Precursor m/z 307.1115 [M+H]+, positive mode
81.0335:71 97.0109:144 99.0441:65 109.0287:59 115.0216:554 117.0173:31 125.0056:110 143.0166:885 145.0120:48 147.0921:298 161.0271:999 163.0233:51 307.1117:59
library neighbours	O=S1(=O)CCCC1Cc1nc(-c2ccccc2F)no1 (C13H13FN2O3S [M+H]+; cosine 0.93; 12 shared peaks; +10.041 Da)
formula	C15H18N2O3S
smiles	S1(=O)(=O)CCCC1Cc1nc(-c2ccc(CC)cc2)no1
instrument	Bruker timsTOF Pro 2
collision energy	20 eV
ccs	170.2
